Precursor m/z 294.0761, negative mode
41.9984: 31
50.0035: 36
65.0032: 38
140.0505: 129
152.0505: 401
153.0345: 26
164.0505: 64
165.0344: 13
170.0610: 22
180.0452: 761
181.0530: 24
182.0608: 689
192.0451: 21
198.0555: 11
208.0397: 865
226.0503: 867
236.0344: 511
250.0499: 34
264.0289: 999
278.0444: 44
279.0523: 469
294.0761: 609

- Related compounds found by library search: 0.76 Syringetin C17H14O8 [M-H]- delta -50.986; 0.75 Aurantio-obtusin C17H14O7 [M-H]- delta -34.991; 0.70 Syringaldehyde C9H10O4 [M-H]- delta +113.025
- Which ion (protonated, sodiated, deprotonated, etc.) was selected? [M-H]-
- Candidate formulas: C12H13F4NO3 (+0.7 ppm), C9H14F5NO4 (-3.1 ppm), C7H14ClF4N5O (+3.6 ppm), C17H13NO4 (-3.7 ppm); 24 CHNOPSFCl formulas within 5 ppm
- Suggest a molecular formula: C17H13NO4
- Formula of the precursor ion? C17H12NO4-
- From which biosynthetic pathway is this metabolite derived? Alkaloids > Tyrosine alkaloids
- Name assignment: Piperolactam D
- In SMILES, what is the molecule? COc1c(OC)c(O)c2c3c(cc4ccccc42)NC(=O)c13
- Instrument: Orbitrap ID-X, MSn scans merged into one pseudo-MS2
- CE: merged NCE 20/30/40/60
